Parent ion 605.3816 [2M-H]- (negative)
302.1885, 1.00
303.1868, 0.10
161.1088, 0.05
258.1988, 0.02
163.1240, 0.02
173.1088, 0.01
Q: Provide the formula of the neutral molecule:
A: C17H25N3O2
Q: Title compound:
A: 2-[1-({2-tert-butyl-5H,6H,7H,8H-pyrido[4,3-d]pyrimidin-6-yl}methyl)cyclopropyl]acetic acid
Q: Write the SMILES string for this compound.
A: CC(C)(C)c1ncc2c(n1)CCN(CC1(CC(=O)O)CC1)C2
Q: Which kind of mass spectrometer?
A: Bruker timsTOF Pro 2
Q: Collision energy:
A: 20/40/60 eV combined
Q: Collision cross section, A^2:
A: 254.2
